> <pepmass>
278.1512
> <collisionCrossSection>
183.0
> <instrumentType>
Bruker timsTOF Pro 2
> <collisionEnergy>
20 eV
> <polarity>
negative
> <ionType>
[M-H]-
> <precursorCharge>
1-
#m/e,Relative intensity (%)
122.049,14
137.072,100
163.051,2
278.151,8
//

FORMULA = C14H21N3O3
RDBE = 6
GROUPS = urea; pyridine
SMILES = Cc1cc(=O)n(C)cc1NC(=O)NC(C)C1CCCO1
